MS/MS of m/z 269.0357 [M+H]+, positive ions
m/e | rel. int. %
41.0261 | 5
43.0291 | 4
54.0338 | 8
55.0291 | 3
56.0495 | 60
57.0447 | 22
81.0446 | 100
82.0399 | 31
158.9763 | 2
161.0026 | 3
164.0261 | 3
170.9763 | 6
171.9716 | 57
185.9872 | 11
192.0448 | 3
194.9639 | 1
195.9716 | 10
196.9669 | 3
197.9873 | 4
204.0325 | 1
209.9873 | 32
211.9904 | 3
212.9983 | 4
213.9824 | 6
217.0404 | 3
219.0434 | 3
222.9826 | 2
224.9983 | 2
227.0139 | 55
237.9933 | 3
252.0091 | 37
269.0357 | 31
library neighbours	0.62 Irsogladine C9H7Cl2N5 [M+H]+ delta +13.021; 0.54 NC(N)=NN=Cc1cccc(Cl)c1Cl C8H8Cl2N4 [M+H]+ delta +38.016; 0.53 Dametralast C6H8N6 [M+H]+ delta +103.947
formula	C11H10Cl2N4
precursor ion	C11H11Cl2N4+
fragments	252.0091 C11H8Cl2N3+
class	Diazines / Pyrimidines and pyrimidine derivatives
smiles	CNc1cc(-c2cccc(Cl)c2Cl)nc(N)n1
instrument	Orbitrap ID-X
collision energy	NCE 60%
